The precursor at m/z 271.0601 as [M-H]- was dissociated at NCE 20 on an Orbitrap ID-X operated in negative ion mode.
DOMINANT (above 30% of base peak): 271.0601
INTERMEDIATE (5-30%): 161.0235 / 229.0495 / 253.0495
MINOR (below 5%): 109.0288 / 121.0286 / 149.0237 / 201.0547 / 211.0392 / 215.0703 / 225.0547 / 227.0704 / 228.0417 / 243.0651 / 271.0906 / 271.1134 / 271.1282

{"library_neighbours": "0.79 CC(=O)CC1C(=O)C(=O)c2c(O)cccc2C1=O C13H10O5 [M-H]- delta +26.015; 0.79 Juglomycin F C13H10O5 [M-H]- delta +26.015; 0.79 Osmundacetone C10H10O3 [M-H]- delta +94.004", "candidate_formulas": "C6H11F3N6OS (+2.4 ppm), C13H14F2O2S (-3.2 ppm), C15H12O5 (-4.0 ppm); 18 CHNOPSFCl formulas within 5 ppm", "formula": "C15H12O5", "rdbe": "10", "smiles": "O=C1COc2cc(O)ccc2-c2cc(O)c(O)cc2C1", "name": "Protosappanin A", "main_family": "Fabaceae"}
